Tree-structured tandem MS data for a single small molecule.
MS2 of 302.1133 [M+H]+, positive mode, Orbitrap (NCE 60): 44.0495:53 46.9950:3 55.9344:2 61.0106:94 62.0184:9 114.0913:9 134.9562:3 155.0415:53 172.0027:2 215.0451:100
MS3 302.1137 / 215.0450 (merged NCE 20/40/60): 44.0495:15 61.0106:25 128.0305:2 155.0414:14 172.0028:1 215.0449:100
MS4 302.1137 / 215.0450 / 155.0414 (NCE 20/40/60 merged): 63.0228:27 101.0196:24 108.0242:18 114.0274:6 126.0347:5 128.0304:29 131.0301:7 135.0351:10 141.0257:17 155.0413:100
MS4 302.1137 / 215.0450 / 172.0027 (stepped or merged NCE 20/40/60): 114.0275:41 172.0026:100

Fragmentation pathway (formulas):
C13H18F2N3OS+, minus C4H9NO gives C9H9F2N2S+, minus C2H4S gives C7H5F2N2+
C13H18F2N3OS+, minus C4H9NO gives C9H9F2N2S+, minus C2H5N gives C7H4F2NS+
So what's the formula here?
C13H17F2N3OS
Report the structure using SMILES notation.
Fc1cc(F)cc(NC(=S)NCCN2CCOCC2)c1
